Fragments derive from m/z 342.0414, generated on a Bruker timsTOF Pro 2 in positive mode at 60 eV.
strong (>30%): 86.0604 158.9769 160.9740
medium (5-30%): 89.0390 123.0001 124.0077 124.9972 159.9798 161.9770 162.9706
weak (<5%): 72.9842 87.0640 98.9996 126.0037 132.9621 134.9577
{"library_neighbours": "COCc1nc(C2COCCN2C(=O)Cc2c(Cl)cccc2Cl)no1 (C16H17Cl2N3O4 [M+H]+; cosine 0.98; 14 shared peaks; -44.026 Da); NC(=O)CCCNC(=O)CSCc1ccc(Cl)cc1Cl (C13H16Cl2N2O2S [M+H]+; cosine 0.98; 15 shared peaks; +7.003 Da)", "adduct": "[M+H]+", "neutral_mass": "341.0334", "formula": "C14H13Cl2N3O3", "smiles": "O=C(Cc1ccc(Cl)cc1Cl)N1CCOCC1c1ncon1"}
